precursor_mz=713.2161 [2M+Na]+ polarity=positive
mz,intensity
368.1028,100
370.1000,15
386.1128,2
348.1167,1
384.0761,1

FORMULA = C19H20ClNO3
PRECURSOR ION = C38H40Cl2N2NaO6+
RDBE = 10
INSTRUMENT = Bruker timsTOF Pro 2
COLLISION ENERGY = 20 eV
CCS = 268.7
